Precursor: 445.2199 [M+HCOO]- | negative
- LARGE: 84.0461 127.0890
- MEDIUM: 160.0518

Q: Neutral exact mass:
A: 400.2223
Q: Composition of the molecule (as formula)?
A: C20H28N6O3
Q: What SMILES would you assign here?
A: CC1CN(C(=O)Nc2ccc(N3CCN(C(=O)C4CC4)CC3)nc2)CC1C(N)=O
Q: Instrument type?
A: Bruker timsTOF Pro 2
Q: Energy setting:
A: 60 eV
Q: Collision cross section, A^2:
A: 223.0
